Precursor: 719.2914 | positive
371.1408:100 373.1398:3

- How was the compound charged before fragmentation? [2M+Na]+
- Which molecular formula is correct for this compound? C18H24N2O3S
- MS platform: Bruker timsTOF Pro 2
- Energy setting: 40 eV
- Collision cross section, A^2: 262.3
